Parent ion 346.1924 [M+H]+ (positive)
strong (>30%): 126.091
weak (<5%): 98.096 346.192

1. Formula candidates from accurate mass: C19H24FN3O2 (-0.4 ppm), C11H28FN5O4S (+1.5 ppm), C22H23N3O (+2.9 ppm), C14H27N5O3S (+4.8 ppm); 18 CHNOPSFCl formulas within 5 ppm
2. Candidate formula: C19H24FN3O2
3. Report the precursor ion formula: C19H25FN3O2+
4. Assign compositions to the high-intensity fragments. 126.091 C7H12NO+
5. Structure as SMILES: CN1CCC(C(=O)N2CCCC(c3nc4ccc(F)cc4o3)C2)CC1
6. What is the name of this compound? 6-fluoro-2-[1-(1-methylpiperidine-4-carbonyl)piperidin-3-yl]-1,3-benzoxazole
7. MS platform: Orbitrap ID-X
8. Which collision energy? NCE 30%
